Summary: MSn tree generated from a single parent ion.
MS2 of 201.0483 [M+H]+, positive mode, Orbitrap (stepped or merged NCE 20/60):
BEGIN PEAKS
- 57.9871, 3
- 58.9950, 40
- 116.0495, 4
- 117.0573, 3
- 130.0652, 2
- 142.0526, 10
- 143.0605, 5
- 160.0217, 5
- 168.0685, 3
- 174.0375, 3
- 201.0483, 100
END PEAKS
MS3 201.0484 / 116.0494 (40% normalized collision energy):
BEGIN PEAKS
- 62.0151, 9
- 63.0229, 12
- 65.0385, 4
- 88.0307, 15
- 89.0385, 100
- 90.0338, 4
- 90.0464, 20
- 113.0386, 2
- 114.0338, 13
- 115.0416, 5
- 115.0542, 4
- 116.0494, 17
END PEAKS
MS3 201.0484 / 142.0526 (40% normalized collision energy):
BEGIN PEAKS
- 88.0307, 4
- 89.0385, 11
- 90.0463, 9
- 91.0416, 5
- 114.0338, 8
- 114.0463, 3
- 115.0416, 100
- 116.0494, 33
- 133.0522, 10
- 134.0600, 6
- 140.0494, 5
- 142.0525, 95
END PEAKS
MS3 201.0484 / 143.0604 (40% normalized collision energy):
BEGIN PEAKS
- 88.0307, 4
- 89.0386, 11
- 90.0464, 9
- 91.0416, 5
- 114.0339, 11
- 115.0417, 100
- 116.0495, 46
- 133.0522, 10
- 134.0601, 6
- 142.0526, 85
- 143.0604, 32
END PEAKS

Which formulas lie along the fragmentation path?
C11H9N2S+, minus C3H3NS gives C8H6N+
C11H9N2S+, minus C2H2S gives C9H7N2+
Q: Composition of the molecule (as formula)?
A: C11H8N2S
Q: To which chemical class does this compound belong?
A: Indoles and derivatives / Indoles
Q: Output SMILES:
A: c1ccc2c(-c3nccs3)c[nH]c2c1
Q: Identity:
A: Camalexin
Q: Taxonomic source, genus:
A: Arabidopsis
